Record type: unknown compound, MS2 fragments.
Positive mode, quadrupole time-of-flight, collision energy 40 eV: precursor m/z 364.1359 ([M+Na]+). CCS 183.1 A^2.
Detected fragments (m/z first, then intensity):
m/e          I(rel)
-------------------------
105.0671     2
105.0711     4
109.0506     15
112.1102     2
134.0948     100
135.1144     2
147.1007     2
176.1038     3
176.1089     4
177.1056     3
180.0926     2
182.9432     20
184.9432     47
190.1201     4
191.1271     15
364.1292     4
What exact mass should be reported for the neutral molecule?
341.1461
Which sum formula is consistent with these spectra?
C17H24FNO3S
Structure, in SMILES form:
Fc1cccc(CS(=O)(=O)C(C)C(=O)N(C)C2CCCCC2)c1
